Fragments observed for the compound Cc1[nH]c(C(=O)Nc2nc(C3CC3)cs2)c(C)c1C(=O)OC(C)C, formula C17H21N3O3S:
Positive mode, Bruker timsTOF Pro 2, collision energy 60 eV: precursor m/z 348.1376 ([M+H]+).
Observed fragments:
82.066 = 25
99.027 = 14
113.018 = 48 "C4H5N2S+"
114.038 = 6
120.045 = 18 "C7H6NO+"
141.049 = 100 "C6H9N2S+"
148.040 = 13 "C8H6NO2+"
166.051 = 63 "C8H8NO3+"
Collision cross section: 189.9
